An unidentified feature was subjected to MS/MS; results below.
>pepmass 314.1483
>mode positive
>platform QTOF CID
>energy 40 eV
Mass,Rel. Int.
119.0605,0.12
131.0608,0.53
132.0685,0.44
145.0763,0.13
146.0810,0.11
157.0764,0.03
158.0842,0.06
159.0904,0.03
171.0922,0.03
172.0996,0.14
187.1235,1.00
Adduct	[M+H]+
Neutral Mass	313.1402
Precursor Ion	C15H19F3N3O+
Fragments	187.1235 C12H15N2+, 132.0685 C8H8N2+, 131.0608 C8H7N2+
Formula	C15H18F3N3O
Rdbe	7
Groups	amide, benzene ring, imidazole, trifluoromethyl
Smiles	CCC(C)C(NC(=O)CC(F)(F)F)c1nc2ccccc2[nH]1
